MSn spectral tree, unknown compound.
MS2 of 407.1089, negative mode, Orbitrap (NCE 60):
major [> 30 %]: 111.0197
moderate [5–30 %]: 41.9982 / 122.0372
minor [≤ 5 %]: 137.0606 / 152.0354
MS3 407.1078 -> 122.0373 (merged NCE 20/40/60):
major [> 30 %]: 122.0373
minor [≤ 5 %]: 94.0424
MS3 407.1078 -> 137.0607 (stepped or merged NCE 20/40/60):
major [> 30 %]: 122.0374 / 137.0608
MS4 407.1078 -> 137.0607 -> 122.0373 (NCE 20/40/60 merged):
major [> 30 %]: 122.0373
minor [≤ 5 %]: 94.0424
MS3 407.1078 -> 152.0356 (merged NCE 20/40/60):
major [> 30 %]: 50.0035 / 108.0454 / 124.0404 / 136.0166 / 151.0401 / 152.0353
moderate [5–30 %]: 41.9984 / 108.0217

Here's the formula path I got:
C18H19N2O9- -(C11H13N2O7)-> C7H6O2-
C18H19N2O9- -(C10H10N2O7)-> C8H9O2- -(CH3)-> C7H6O2-
C18H19N2O9- -(C11H13NO6)-> C7H6NO3-
Anyone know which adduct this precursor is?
[M-H]-
Molecular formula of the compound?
C18H20N2O9
Biosynthetic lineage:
Carbohydrates > Nucleosides
Molecular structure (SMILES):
COc1cc(O)cc(C)c1C(=O)OC1C(CO)OC(n2ccc(=O)[nH]c2=O)C1O
Title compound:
Kipukasin I
